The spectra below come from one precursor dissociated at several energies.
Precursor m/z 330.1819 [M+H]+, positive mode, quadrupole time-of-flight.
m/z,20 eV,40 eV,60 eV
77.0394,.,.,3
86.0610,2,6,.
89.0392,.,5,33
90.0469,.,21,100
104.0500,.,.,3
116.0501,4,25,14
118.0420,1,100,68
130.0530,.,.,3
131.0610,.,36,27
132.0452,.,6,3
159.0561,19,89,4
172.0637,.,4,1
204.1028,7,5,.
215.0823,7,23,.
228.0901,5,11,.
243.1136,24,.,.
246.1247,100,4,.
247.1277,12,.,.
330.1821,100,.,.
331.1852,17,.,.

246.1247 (C13H16N3O2+) is most intense at low collision energy but is overtaken by 90.0469 (C7H6+) at high collision energy.
1. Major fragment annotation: 246.1247 C13H16N3O2+, 243.1136 C14H15N2O2+, 228.0901 C13H12N2O2+, 215.0823 C12H11N2O2+, 159.0561 C9H7N2O+, 131.0610 C8H7N2+, 116.0501 C8H6N+, 90.0469 C7H6+
2. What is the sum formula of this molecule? C18H23N3O3
3. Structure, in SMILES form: COC1(c2noc(-c3ccc(CN4CCOCC4)cc3)n2)CCC1
